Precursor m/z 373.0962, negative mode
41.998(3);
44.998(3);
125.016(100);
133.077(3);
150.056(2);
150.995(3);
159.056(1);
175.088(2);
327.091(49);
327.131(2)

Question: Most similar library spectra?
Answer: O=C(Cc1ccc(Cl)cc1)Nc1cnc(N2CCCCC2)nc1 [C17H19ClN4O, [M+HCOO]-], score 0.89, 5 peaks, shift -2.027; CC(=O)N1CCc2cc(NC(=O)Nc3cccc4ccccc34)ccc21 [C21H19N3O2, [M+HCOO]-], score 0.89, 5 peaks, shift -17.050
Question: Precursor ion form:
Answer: [M+HCOO]-
Question: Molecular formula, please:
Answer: C18H17ClN2O2
Question: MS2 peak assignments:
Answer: 327.091 C18H16ClN2O2-; 150.995 C8H4ClO-; 125.016 C7H6Cl-
Question: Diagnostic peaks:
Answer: 41.998 = cyanate
Question: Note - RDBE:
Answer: 11
Question: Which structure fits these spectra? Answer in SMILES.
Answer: CC(=O)N1CCc2ccc(NC(=O)Cc3ccc(Cl)cc3)cc21
Question: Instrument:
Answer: Orbitrap ID-X, MSn scans merged into one pseudo-MS2
Question: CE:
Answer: NCE 15/20/40/60 merged
